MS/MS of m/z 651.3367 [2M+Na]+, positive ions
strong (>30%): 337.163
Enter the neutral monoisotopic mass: 314.1743
Formula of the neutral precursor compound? C17H22N4O2
Major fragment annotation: 337.163 C17H22N4NaO2+
What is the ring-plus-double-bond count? 9
Instrument: Bruker timsTOF Pro 2
Collision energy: 40 eV
CCS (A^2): 237.5
